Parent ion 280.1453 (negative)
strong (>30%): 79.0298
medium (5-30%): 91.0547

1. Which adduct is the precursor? [M-H]-
2. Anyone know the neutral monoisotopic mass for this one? 281.1528
3. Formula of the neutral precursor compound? C17H19N3O
4. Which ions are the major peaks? 91.0547 C7H7-, 79.0298 C4H3N2-
5. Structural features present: amide, benzene ring
6. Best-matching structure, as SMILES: O=C(NC1(Cc2ccccc2)CCCC1)c1ccnnc1
7. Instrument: Bruker timsTOF Pro 2
8. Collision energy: 60 eV
9. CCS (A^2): 178.1
